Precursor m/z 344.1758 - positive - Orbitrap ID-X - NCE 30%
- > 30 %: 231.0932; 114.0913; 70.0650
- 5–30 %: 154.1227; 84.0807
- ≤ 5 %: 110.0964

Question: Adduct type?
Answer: [M+H]+
Question: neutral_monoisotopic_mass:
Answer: 343.1696
Question: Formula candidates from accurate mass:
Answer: C22H21N3O (+0.2 ppm), C19H22FN3O2 (-3.2 ppm), C11H24ClF2N7O (-4.0 ppm), C15H18FN9 (+4.7 ppm); 22 CHNOPSFCl formulas within 5 ppm
Question: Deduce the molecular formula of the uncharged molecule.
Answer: C19H22FN3O2
Question: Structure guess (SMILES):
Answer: O1CCC(N2CCC2CNC(=O)c2cc(F)c3ncccc3c2)CC1
